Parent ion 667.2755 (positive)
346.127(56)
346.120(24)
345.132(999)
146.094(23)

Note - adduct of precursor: [2M+Na]+
What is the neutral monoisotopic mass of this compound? 322.1430
Suggest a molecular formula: C18H18N4O2
Exercise: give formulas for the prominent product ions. 345.132 C18H18N4NaO2+
In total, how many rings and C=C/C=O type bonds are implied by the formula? 12
Output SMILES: Cc1cccc(C)c1NC(=O)CNC(=O)c1ccc2[nH]ncc2c1
Instrument: Bruker timsTOF Pro 2
Which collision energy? 20/40/60 eV combined
Collision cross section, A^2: 257.1
